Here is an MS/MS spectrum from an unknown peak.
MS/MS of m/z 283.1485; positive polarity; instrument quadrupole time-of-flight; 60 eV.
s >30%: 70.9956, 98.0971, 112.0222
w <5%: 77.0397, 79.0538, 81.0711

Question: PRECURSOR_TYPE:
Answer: [M+H]+
Question: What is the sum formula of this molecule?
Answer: C14H22N2O2S
Question: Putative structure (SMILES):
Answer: CCOCC1CCN(C(=O)Cc2csc(C)n2)CC1
